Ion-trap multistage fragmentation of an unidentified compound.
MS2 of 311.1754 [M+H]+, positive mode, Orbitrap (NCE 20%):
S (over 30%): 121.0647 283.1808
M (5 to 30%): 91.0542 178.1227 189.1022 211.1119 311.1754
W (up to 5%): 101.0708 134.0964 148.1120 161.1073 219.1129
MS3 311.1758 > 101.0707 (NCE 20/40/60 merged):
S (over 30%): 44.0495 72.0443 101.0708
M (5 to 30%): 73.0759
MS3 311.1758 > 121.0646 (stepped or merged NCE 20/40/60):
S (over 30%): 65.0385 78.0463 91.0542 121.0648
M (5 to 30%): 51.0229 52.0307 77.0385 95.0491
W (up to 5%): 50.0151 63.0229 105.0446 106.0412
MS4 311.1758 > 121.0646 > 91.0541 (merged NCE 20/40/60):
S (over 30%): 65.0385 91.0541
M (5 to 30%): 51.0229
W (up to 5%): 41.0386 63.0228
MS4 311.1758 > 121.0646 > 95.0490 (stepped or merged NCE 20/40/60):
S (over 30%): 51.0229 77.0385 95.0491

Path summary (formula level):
C19H23N2O2+ -(C15H14O)-> C4H9N2O+
C19H23N2O2+ -(C11H14N2O)-> C8H9O+ -(CH2O)-> C7H7+
C19H23N2O2+ -(C11H14N2O)-> C8H9O+ -(C2H2)-> C6H7O+
Question: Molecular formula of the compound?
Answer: C19H22N2O2
Question: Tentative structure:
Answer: COc1cccc(CN2CCN(Cc3ccccc3)C(=O)C2)c1
